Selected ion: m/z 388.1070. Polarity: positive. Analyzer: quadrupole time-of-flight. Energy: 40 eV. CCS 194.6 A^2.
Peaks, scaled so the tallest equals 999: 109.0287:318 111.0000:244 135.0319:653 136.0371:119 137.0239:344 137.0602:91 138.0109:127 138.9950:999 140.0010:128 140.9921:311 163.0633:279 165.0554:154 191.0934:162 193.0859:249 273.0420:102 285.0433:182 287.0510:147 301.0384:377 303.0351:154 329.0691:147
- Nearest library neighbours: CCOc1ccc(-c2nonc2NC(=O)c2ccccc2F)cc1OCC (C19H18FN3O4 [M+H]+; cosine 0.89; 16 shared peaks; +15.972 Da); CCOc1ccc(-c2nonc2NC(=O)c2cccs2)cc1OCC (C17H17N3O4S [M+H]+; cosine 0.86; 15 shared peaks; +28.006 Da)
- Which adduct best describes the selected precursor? [M+H]+
- Exact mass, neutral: 387.0986
- Possible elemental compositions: C16H21NO8S (+2.4 ppm), C19H18ClN3O4 (+2.9 ppm), C12H22F5NO3S2 (+9.3 ppm); 146 CHNOPSFCl formulas within 10 ppm
- Suggest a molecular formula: C19H18ClN3O4
- Fragment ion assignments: 138.9950 C7H4ClO+; 138.0109 C7H5ClN+; 111.0000 C6H4Cl+
- 2D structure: CCOc1ccc(-c2nonc2NC(=O)c2ccc(Cl)cc2)cc1OCC
